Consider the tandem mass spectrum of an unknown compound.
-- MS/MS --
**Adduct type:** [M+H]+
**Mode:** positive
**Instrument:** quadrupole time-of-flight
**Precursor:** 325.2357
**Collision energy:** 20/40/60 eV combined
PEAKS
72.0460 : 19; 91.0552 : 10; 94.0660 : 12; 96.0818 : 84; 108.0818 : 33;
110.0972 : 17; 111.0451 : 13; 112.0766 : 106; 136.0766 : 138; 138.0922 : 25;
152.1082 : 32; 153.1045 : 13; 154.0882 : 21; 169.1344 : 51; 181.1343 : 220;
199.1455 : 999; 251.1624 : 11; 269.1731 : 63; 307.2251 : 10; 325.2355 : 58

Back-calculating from [M+H]+, 325.2357 - 1.0073 yields a neutral mass of 324.2284 Da.
Considering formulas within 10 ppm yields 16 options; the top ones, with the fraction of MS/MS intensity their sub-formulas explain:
C13H33N4O3P -1.9 ppm, 6%
C15H28N6O2 +3.2 ppm, 100%
C10H29ClN10 +5.9 ppm, 12%
C10H26F2N10 -7.9 ppm, 36%
C20H28N4 -9.2 ppm, 24%
Assigning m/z 72.0460 as C3H6NO+ works for C15H28N6O2; the same peak has no subformula in C10H26F2N10.
Most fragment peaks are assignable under C15H28N6O2, so it is kept (+3.2 ppm, RDBE 5).
With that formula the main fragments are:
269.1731 C11H21N6O2+, loss of butene (C4H8)
199.1455 C10H19N2O2+, loss of C5H10N4
181.1343 C10H17N2O+, loss of C5H12N4O
169.1344 C9H17N2O+, loss of C6H12N4O
136.0766 C8H10NO+, loss of C7H19N5O
112.0766 C6H10NO+, loss of C9H19N5O
96.0818 C6H10N+, loss of C9H19N5O2
Fragment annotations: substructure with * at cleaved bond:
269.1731 *n1nnnc1CN1CCCC(O)(CC(=O)N(C)C)C1
199.1455 *CN1CCCC(O)(CC(=O)N(C)C)C1
181.1343 *CN1CCCC(*)(CC(=O)N(C)C)C1
169.1344 *N1CCCC(*)(CC(=O)N(C)C)C1
In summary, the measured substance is CC(C)(C)n1nnnc1CN1CCCC(O)(CC(=O)N(C)C)C1, of composition C15H28N6O2.
